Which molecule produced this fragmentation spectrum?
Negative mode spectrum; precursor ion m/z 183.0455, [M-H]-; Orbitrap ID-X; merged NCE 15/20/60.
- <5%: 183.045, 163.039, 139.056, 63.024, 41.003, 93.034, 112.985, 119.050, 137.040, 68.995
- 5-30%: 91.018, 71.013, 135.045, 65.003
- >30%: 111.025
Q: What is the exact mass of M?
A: 184.0536
Q: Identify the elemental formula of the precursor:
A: C9H8FO3-
Q: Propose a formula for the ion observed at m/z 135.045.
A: C8H7O2-
Q: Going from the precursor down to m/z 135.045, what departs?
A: CHFO
Q: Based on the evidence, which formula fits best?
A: C9H9FO3
Q: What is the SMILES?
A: CC(Oc1ccccc1F)C(=O)O
Q: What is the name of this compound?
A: 2-(2-fluorophenoxy)propanoic acid
